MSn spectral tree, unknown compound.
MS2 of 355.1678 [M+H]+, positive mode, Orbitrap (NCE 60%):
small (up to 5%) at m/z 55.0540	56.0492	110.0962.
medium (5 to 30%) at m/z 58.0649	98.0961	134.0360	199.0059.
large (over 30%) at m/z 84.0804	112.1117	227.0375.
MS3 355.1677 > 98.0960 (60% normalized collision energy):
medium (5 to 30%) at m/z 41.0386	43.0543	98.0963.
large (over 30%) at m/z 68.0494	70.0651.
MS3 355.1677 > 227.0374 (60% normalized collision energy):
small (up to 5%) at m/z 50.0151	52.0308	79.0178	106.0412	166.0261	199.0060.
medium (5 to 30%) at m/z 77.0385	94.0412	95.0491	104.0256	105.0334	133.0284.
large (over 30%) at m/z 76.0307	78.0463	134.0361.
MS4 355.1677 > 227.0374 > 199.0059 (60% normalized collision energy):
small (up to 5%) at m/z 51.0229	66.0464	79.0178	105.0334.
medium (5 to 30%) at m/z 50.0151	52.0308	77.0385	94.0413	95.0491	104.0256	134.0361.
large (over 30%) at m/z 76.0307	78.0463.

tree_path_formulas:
C17H27N2O4S+ -(C11H15NO4S)-> C6H12N+
C17H27N2O4S+ -(C7H16N2)-> C10H11O4S+ -(C2H4)-> C8H7O4S+
1. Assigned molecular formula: C17H26N2O4S
2. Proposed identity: Sultopride
3. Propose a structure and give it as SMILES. CCN1CCCC1CNC(=O)c1cc(S(=O)(=O)CC)ccc1OC
